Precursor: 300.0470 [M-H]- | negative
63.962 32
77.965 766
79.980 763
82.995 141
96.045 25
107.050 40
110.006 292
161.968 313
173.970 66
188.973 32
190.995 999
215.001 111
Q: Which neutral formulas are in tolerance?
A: C11H10ClF2N5O (+0.3 ppm), C19H8FNO2 (+1.2 ppm), C8H17Cl2N5OS (+4.0 ppm), C11H15N3O3S2 (-4.0 ppm), C12H5F2N7O (+6.4 ppm); 51 CHNOPSFCl formulas within 10 ppm
Q: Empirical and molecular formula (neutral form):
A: C11H15N3O3S2
Q: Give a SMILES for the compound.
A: Cc1noc(C)c1CNCc1ccsc1S(N)(=O)=O
Q: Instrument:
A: Bruker timsTOF Pro 2
Q: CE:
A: 40 eV
Q: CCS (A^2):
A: 176.2
